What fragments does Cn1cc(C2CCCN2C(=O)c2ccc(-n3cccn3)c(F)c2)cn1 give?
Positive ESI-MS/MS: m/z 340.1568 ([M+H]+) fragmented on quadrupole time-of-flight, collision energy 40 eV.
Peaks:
189.0463:100[C10H6FN2O+] 161.0514:10[C9H6FN2+] 135.0922:6[C8H11N2+] 134.0411:3[C8H5FN+]
Collision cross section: 170.9
